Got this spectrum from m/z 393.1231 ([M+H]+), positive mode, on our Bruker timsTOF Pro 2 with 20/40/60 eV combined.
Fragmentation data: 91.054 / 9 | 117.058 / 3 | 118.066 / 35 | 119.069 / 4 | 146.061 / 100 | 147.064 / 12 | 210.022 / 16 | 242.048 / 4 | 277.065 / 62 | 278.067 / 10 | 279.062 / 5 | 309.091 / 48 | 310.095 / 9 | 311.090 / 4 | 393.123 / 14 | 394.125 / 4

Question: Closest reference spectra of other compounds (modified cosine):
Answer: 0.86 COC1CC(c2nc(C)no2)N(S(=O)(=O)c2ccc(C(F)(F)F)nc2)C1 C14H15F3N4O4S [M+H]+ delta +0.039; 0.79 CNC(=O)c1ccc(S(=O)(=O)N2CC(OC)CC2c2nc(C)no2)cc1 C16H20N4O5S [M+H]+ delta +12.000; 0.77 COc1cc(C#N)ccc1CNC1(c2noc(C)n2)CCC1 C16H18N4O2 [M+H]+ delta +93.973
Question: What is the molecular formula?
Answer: C17H20N4O5S
Question: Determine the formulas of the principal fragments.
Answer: 309.091 C14H17N2O4S+, 277.065 C13H13N2O3S+, 146.061 C9H8NO+
Question: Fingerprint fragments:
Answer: 91.054 = benzyl/tropylium
Question: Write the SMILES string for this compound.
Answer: COC1CC(c2nc(C)no2)N(S(=O)(=O)c2ccc3c(c2)C(=O)NCC3)C1
